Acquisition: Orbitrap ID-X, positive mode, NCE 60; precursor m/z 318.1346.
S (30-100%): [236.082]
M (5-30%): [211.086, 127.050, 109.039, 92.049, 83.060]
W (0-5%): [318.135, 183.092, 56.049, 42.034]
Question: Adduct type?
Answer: [M+H]+
Question: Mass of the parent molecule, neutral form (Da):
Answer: 317.1277
Question: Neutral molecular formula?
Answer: C18H15N5O
Question: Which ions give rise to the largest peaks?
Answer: 236.082 C14H10N3O+, 109.039 C5H5N2O+, 92.049 C6H6N+, 83.060 C4H7N2+
Question: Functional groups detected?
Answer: amide; benzene ring; imidazole; pyrazole
Question: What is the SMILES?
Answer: Cn1ccc(C(=O)Nc2ccc(-c3nc4ccccc4[nH]3)cc2)n1
